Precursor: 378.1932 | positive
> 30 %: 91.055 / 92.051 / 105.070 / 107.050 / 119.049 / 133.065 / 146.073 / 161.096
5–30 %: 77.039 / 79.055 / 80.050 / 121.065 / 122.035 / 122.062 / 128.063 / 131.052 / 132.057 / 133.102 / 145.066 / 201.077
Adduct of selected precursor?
[M+H]+
Top-ranked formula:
C21H23N5O2
Characteristic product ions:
91.055 = benzyl/tropylium; 77.039 = phenyl
Name:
1-(2,2-dimethyl-3,4-dihydro-2H-1-benzopyran-4-yl)-3-{1-[(pyridin-4-yl)methyl]-1H-pyrazol-3-yl}urea
Can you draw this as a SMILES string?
CC1(C)CC(NC(=O)Nc2ccn(Cc3ccncc3)n2)c2ccccc2O1
Instrument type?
Bruker timsTOF Pro 2
Collision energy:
60 eV
CCS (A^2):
185.7
